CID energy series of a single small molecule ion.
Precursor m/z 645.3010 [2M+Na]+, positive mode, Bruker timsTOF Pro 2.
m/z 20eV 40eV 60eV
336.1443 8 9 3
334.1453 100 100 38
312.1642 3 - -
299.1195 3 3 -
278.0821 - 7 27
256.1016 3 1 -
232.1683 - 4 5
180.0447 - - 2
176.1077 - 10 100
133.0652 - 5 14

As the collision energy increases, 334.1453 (C16H25NNaO3S+) gives way to 176.1077 (C11H14NO+) as the dominant ion.
Which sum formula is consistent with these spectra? C16H25NO3S
Suggested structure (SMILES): Cc1cccc(C(=O)N(CCS(C)(=O)=O)C(C)(C)C)c1C
